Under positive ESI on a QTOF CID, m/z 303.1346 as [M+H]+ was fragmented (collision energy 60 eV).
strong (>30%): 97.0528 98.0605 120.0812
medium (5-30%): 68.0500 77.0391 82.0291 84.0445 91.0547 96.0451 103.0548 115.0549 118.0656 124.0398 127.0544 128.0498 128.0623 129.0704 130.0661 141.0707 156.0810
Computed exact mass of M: 302.1267. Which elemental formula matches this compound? C16H18N2O4. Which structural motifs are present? ester, amide, methoxy, benzene ring. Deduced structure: COC(=O)C(Cc1ccccc1)NC(=O)c1oc(C)nc1C.
